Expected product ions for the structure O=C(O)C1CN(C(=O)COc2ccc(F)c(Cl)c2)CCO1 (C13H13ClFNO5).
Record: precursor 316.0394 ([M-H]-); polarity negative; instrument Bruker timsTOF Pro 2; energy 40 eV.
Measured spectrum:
mass_to_charge <- c(109.0088, 130.0505, 144.9859, 170.0174, 184.9807)
RelativeIntensity <- c(6, 22, 100, 19, 6)
